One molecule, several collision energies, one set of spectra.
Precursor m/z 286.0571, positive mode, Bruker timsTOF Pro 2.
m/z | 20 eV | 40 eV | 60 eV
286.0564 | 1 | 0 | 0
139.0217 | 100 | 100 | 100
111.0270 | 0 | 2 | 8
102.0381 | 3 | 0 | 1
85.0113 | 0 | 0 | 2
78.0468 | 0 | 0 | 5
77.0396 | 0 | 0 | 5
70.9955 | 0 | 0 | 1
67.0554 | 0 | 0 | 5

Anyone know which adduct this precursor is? [M+H]+
Fragmentation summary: 139.0217 C7H7OS+
Assigned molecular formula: C12H15NO3S2
Proposed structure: Cc1cc(C(=O)NC2(C(=O)O)CCSC2)sc1C
